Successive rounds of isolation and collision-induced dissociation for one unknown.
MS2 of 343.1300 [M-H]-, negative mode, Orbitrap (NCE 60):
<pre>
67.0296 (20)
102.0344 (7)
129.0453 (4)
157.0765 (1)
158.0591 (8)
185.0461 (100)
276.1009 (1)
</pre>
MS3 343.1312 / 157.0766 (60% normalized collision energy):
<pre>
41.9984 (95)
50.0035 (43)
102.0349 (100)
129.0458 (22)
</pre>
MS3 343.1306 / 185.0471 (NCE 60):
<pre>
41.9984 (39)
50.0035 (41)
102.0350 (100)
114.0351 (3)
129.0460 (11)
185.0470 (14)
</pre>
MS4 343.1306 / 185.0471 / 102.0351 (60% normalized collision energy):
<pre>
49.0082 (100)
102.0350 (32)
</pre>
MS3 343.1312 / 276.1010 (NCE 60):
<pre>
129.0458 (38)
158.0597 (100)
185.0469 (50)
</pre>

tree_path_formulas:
C19H15N6O-, minus C9H6N4O gives C10H9N2-
C19H15N6O-, minus C10H10N2 gives C9H5N4O-, minus C2HN3O gives C7H4N-
C19H15N6O-, minus C3H3N2 gives C16H12N4O-
Formula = C19H16N6O
Smiles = n1[nH]c(-c2ccncc2)cc1NC(=O)c1ccc(Cn2cccn2)cc1
Name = 4-[(1H-pyrazol-1-yl)methyl]-N-[3-(pyridin-4-yl)-1H-pyrazol-5-yl]benzamide
